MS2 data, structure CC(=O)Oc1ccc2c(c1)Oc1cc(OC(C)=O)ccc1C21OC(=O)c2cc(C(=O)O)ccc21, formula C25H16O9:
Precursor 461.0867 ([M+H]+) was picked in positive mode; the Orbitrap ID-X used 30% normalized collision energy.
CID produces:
119.085=3%
377.065=100%
419.076=8%
